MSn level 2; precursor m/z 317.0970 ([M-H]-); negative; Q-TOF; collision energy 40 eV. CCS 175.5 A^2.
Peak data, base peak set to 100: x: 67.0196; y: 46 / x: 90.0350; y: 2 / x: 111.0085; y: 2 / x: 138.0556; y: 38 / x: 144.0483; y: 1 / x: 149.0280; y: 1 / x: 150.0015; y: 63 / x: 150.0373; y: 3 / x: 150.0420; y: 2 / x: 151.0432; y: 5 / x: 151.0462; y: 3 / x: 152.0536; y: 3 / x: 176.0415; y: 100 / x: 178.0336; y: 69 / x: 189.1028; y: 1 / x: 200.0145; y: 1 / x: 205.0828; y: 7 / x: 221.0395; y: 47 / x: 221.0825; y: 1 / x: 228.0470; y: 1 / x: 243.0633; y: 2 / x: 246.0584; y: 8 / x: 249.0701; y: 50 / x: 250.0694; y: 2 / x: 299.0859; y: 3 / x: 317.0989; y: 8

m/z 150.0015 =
C7H4NOS-
Neutral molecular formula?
C16H18N2O3S
Rings/DBs:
9
Best-matching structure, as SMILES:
c1ccoc1C(=O)Nc1sc2c(c1C(=O)NCC)CCCC2
Known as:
N-[3-(ethylcarbamoyl)-4,5,6,7-tetrahydro-1-benzothiophen-2-yl]furan-2-carboxamide
